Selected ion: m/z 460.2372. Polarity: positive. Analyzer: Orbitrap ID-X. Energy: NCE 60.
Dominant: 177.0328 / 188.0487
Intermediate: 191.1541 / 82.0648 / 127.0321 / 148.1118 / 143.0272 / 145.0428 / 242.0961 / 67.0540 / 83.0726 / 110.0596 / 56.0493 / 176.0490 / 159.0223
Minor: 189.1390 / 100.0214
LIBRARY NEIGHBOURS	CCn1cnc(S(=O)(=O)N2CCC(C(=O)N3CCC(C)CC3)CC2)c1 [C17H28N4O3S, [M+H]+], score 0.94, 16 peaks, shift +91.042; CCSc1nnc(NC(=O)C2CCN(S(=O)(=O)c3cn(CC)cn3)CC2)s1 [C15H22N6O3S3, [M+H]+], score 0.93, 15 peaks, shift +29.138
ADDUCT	[M+H]+
CANDIDATE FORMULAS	C22H35ClFN3O4 (-0.2 ppm), C23H33N5O3S (-1.1 ppm), C14H35FN9O3PS (-1.3 ppm), C24H39Cl2NO3 (-1.7 ppm), C19H35ClN7O2P (+4.5 ppm); 65 CHNOPSFCl formulas within 5 ppm
FORMULA	C23H33N5O3S
FRAGMENTS	191.1541 C12H19N2+; 188.0487 C6H10N3O2S+; 148.1118 C10H14N+; 145.0428 C5H9N2OS+; 143.0272 C5H7N2OS+; 83.0726 C5H9N+; 82.0648 C5H8N+; 67.0540 C5H7+
GROUPS	amide, aniline nitrogen, sulfonamide, benzene ring, piperidine, piperazine, imidazole
NAME	1-(2,5-DIMETHYLPHENYL)-4-{1-[(1-ETHYL-1H-IMIDAZOL-4-YL)SULFONYL]PIPERIDINE-4-CARBONYL}PIPERAZINE
SMILES	CCn1cnc(S(=O)(=O)N2CCC(C(=O)N3CCN(c4cc(C)ccc4C)CC3)CC2)c1
